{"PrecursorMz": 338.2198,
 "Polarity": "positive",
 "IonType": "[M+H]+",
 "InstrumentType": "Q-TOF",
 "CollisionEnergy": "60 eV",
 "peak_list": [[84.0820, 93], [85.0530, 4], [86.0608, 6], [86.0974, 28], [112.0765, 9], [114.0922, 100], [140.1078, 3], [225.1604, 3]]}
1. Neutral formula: C16H27N5O3
2. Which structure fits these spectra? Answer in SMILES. CCN1CCOC(C(=O)N2CCC(c3nc(N(C)C)no3)CC2)C1
